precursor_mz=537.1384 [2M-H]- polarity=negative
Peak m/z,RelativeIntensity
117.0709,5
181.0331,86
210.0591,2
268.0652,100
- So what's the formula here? C12H15NO4S
- Fragmentation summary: 268.0652 C12H14NO4S-, 181.0331 C9H9O2S-, 117.0709 C9H9-
- Rings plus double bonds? 6
- Can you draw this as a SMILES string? c1cc(S(=O)(=O)N(C)CC(=O)O)cc2c1CCC2
- Instrument: Bruker timsTOF Pro 2
- Which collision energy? 20/40/60 eV combined
- CCS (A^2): 215.0
